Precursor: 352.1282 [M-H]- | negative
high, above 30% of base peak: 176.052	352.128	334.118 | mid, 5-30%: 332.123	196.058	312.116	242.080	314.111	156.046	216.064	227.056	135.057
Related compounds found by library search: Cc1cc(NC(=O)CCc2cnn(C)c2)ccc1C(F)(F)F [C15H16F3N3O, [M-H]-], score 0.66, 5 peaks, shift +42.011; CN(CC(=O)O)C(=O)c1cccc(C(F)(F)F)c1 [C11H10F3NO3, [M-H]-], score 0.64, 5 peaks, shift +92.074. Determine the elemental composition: C17H18F3N3O2. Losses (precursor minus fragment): H2O (water) to 334.118; FH (hydrogen fluoride) to 332.123. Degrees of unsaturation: 9. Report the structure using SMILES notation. FC(F)(F)CCc1ccccc1C(=O)NC1CC(O)C1n1cccn1. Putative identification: N-[(1S,2R,3R)-3-hydroxy-2-(1H-pyrazol-1-yl)cyclobutyl]-2-(3,3,3-trifluoropropyl)benzamide. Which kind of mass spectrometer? Bruker timsTOF Pro 2. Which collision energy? 20 eV. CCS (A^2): 176.2.
